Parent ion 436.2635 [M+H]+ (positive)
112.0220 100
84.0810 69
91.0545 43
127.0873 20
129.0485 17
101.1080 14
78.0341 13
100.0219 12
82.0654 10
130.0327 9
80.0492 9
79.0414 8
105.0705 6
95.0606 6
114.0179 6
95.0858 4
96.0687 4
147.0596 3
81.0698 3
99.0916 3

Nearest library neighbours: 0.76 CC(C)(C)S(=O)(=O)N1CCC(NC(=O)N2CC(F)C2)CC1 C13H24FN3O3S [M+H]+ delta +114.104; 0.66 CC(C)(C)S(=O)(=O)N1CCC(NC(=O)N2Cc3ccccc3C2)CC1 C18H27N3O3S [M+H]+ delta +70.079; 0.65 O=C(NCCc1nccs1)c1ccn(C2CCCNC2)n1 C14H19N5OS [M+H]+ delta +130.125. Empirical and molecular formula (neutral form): C23H37N3O3S. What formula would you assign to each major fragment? 127.0873 C6H11N2O+, 91.0545 C7H7+, 84.0810 C5H10N+. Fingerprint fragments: 84.0810 = tetrahydropyridinium (piperidine type). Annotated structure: c1ccccc1C1(CNC(=O)NC2CCN(S(=O)(=O)C(C)(C)C)CC2)CCCCC1. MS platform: Bruker timsTOF Pro 2. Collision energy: 60 eV. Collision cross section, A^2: 198.5.
